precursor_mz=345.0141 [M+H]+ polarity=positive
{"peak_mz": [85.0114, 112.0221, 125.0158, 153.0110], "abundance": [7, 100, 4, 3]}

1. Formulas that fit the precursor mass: C8H14Cl2F3N2O3P (-0.9 ppm), C19H8N2OS2 (-2.9 ppm), C13H4F4N2O5 (+3.5 ppm), C13H13ClN2O3S2 (+3.5 ppm), C9H11Cl2FN4O5 (-6.5 ppm); 144 CHNOPSFCl formulas within 10 ppm
2. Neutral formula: C13H13ClN2O3S2
3. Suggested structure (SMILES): c1(CNS(=O)(=O)c2cc(Cl)cc3c2OCC3)ncc(C)s1
4. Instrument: Bruker timsTOF Pro 2
5. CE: 40 eV
6. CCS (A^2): 176.9
